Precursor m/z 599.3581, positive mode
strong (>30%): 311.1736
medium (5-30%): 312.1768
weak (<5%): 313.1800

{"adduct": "[2M+Na]+", "formula": "C17H24N2O2", "instrument": "Bruker timsTOF Pro 2", "collision_energy": "40 eV", "ccs": "251.8"}
